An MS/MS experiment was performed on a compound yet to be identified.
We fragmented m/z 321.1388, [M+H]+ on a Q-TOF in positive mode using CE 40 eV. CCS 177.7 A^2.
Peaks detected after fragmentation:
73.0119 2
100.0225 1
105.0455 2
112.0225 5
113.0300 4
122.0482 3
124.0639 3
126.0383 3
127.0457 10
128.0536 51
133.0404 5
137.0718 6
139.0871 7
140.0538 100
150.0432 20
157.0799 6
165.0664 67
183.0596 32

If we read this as [M+H]+, the neutral should be 321.1388 - 1.0073 = 320.1315 Da.
Accurate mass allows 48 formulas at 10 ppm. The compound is C15H20N4O2S (+2.6 ppm, 8 rings plus double bonds).
Fragment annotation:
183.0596 C8H11N2OS+, loss of C7H10N2O
165.0664 C8H9N2O2+, loss of C7H12N2S
157.0799 C7H13N2S+, loss of C8H8N2O2
150.0432 C7H6N2O2+, loss of C8H15N2S
140.0538 C7H10NS+, loss of C8H11N3O2
139.0871 C7H11N2O+, loss of C8H10N2OS
137.0718 C7H9N2O+, loss of C8H12N2OS
128.0536 C6H10NS+, loss of C9H11N3O2
127.0457 C6H9NS+, loss of C9H12N3O2
Top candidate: 1-(6-methoxy-2-methylpyridin-3-yl)-3-[2-(4-methyl-1,3-thiazol-2-yl)propyl]urea, C15H20N4O2S, SMILES COc1ccc(NC(=O)NCC(C)c2nc(C)cs2)c(C)n1
